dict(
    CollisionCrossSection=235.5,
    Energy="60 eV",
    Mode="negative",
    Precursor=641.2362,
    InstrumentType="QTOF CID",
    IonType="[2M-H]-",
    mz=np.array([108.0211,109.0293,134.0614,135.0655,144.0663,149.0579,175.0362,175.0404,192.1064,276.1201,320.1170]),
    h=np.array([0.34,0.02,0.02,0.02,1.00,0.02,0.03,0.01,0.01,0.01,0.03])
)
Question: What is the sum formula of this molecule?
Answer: C16H19NO6
Question: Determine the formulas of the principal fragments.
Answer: 144.0663 C6H10NO3-, 108.0211 C6H4O2-
Question: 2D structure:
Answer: CC1Oc2ccccc2OC1C(=O)N1CCOCC1CC(=O)O
